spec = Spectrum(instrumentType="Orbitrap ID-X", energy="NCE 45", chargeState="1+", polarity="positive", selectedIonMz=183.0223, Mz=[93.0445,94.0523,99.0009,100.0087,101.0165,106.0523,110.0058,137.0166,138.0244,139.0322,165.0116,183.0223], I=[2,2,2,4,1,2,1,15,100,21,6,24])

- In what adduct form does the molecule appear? [M+H]+
- Uncharged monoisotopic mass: 182.0150
- Formula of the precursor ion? C7H7N2O2S+
- Formula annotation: C7H6N2O2S
- What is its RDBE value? 6
- Identify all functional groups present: carboxylic acid, imidazole, thiazole
- Propose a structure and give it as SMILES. O=C(O)Cc1csc2nccn12
